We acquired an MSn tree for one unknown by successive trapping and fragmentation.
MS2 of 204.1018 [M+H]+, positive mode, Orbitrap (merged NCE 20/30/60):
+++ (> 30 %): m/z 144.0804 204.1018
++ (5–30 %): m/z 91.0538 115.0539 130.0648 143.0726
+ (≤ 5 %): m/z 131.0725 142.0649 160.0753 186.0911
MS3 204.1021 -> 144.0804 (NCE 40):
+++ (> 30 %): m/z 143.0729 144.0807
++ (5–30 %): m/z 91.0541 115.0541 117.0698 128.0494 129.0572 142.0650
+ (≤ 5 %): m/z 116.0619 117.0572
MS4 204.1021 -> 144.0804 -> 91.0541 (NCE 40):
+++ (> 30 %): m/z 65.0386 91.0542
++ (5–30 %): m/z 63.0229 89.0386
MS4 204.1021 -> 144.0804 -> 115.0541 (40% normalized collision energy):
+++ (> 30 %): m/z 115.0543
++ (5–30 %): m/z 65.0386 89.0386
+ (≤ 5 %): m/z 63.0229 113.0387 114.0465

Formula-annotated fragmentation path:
C12H14NO2+ -(C2H4O2)-> C10H10N+ -(C3H3N)-> C7H7+
C12H14NO2+ -(C2H4O2)-> C10H10N+ -(CH3N)-> C9H7+
formula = C12H13NO2
smiles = Cc1ccc2c(ccn2CCC(=O)O)c1
name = 3-(5-methyl-1H-indol-1-yl)propanoic acid
